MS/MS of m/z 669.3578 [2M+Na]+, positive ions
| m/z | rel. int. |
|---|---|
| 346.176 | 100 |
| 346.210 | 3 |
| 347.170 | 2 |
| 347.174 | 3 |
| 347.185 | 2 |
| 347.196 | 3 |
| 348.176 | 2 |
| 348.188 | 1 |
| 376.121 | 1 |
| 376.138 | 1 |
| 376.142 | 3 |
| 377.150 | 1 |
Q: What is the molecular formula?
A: C16H25N3O4
Q: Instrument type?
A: Bruker timsTOF Pro 2
Q: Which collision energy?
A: 20 eV
Q: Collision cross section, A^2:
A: 252.7
